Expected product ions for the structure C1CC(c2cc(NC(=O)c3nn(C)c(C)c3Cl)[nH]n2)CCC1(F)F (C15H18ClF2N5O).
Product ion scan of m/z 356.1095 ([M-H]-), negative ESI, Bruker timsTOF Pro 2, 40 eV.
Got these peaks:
108.020 : 100 C4H2N3O-, 184.052 : 71, 186.068 : 117, 206.074 : 1000 C10H9FN3O-, 226.080 : 365 C10H10F2N3O-
